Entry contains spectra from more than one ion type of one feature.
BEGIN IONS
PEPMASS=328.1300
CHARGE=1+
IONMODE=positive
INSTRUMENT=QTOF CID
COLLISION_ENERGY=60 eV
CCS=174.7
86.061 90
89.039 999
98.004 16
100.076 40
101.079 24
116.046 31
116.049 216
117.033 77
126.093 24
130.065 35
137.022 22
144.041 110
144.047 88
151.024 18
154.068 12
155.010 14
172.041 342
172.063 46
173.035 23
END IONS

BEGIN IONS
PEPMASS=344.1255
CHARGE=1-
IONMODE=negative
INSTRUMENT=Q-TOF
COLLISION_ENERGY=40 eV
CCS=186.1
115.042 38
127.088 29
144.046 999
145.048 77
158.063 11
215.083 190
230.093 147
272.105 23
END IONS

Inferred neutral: 345.1333 from 328.1300 as [M+H-H2O]+, 345.1328 from 344.1255 as [M-H]-
Q: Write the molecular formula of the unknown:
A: C17H19N3O5
Q: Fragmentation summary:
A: from the [M+H-H2O]+ precursor, 172.041 C10H6NO2+, 144.047 C9H6NO+, 116.049 C8H6N+, 89.039 C7H5+, 86.061 C4H8NO+
Q: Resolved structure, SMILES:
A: CC(=O)NCCN(C(=O)c1ccc(-c2cnco2)cc1)C(C)C(=O)O
